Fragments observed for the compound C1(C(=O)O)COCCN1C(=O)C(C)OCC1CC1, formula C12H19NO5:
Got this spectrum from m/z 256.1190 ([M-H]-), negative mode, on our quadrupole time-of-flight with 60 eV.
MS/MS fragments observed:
tall, over 30%: [143.0708 [C7H11O3-], 71.0131 [C3H3O2-]]
medium, 5 to 30%: [92.0500 [C6H6N-], 89.0247 [C3H5O3-]]
